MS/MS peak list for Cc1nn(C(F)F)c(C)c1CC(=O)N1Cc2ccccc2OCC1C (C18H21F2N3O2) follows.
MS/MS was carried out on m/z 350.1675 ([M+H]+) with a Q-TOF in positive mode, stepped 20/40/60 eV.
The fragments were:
109.076: 40 <C6H9N2+>; 159.073: 67 <C7H9F2N2+>; 164.107: 19 <C10H14NO+>; 204.113: 6 <C11H14N3O+>; 224.120: 22 <C11H15FN3O+>; 244.126: 25 <C11H16F2N3O+>; 330.162: 19 <C18H21FN3O2+>; 350.168: 100 <C18H22F2N3O2+>
Collision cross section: 178.8
